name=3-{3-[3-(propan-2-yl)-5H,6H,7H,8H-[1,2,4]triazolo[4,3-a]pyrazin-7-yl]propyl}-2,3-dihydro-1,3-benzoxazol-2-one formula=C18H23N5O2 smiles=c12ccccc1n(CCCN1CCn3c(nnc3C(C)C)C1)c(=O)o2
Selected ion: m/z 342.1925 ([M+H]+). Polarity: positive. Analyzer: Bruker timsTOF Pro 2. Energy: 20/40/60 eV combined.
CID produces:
**below 5%** 104.0495, 117.0580
**5-30%** 77.0385, 124.0873, 166.1215, 176.0715
**above 30% of base peak** 148.0400, 342.1927
CCS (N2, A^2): 172.9
